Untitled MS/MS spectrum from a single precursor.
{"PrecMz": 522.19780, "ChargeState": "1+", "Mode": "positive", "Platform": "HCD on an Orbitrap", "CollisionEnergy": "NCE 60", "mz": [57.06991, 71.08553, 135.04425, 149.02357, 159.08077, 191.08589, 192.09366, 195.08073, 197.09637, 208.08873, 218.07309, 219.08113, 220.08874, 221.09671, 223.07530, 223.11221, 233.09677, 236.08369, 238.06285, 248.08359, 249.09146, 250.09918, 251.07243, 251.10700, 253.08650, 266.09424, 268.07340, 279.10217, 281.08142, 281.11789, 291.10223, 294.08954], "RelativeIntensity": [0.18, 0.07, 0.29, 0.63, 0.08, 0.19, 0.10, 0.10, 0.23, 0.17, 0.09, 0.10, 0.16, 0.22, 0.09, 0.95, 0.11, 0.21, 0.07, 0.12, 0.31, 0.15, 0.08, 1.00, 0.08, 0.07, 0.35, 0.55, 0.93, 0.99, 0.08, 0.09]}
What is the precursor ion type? [M+NH4]+. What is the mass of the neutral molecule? 504.1632. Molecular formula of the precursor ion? C25H32NO11+. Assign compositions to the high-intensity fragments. 281.11789 C18H17O3+, 251.10700 C17H15O2+, 223.11221 C16H15O+. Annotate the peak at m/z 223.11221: C16H15O+. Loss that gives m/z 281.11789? C7H15NO8. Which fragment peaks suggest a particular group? 57.06991 = butyl cation. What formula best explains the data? C25H28O11. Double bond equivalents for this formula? 12. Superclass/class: Phenylpropanoids and polyketides > 2-arylbenzofuran flavonoids. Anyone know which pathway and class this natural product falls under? Shikimates and Phenylpropanoids; Lignans; Neolignans. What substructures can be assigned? alcohol, methoxy, glycoside, benzene ring, furan. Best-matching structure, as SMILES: COc1cc(C(O)CCOC2OC(CO)C(O)C(O)C2O)cc2cc(-c3ccc4c(c3)OCO4)oc12. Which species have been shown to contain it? Styrax obassis.
